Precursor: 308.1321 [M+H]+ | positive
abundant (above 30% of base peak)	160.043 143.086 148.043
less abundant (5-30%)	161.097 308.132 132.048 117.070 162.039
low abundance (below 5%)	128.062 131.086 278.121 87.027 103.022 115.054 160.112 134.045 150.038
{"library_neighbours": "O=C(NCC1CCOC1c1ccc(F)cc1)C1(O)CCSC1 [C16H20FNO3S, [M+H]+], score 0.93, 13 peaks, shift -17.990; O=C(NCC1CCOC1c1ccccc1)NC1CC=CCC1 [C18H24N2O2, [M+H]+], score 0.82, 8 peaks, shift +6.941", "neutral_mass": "307.1242", "formula": "C16H21NO3S", "fragments": "160.043 C6H10NO2S+, 148.043 C5H10NO2S+, 143.086 C11H11+", "rdbe": "7", "smiles": "O=C(NCC1CCOC1c1ccccc1)C1(O)CCSC1", "instrument": "Bruker timsTOF Pro 2", "collision_energy": "20 eV", "ccs": "172.2"}
